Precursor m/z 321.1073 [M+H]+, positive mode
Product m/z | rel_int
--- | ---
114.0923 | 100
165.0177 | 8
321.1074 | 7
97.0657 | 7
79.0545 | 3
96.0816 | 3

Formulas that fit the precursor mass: C16H17FN2O2S (+1.7 ppm), C13H21ClF4S (+3.6 ppm), C14H21ClO6 (-8.3 ppm); 67 CHNOPSFCl formulas within 10 ppm. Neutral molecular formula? C16H17FN2O2S. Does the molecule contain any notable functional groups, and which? urea; benzene ring; thiophene; aryl fluoride. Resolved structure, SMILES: O=C(NCc1cc2cc(F)ccc2s1)NC1CC2CCC1O2. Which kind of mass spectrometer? Bruker timsTOF Pro 2. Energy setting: 20 eV. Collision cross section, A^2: 173.0.
